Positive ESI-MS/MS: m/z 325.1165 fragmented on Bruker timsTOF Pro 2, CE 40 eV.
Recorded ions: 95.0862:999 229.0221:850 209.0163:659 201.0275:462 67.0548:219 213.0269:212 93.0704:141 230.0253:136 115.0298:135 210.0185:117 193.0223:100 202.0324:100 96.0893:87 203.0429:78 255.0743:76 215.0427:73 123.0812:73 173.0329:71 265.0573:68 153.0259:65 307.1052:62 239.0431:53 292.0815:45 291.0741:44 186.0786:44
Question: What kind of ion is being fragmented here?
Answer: [M+H]+
Question: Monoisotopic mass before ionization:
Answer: 324.1086
Question: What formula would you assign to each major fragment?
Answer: 229.0221 C9H4F3N2O2+; 209.0163 C9H3F2N2O2+; 95.0862 C7H11+
Question: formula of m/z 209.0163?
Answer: C9H3F2N2O2+
Question: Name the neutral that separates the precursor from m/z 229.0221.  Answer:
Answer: C7H12
Question: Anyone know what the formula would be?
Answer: C16H15F3N2O2
Question: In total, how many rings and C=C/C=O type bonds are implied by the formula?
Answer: 9
Question: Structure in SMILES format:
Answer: O=C(Nc1cccc2oc(C(F)(F)F)nc12)C(C1CC1)C1CC1
